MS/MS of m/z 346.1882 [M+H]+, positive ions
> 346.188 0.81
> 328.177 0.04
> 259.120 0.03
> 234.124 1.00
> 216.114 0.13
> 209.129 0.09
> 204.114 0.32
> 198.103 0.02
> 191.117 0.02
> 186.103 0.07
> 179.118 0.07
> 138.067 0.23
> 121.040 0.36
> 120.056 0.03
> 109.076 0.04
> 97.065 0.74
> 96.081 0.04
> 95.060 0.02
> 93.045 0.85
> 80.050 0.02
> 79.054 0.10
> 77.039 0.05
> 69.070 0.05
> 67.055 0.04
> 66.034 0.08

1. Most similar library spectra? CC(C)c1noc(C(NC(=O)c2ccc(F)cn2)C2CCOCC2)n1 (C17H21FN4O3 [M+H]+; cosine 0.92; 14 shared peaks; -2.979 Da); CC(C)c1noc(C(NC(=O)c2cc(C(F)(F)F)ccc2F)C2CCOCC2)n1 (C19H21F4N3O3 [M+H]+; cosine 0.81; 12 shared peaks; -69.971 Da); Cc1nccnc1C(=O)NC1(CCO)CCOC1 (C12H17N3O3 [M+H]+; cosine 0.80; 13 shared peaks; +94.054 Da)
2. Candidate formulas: C17H23N5O3 (+2.4 ppm), C17H23F4N3 (-5.5 ppm), C10H28FN7OS2 (+8.2 ppm), C10H28N5O6P (+9.3 ppm); 36 CHNOPSFCl formulas within 10 ppm
3. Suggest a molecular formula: C17H23N5O3
4. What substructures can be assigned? amide
5. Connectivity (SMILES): Cc1cnc(C(=O)NC(c2nc(C(C)C)no2)C2CCOCC2)cn1
6. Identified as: 5-methyl-N-[(oxan-4-yl)[3-(propan-2-yl)-1,2,4-oxadiazol-5-yl]methyl]pyrazine-2-carboxamide
7. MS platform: Bruker timsTOF Pro 2
8. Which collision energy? 20/40/60 eV combined
9. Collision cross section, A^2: 185.9
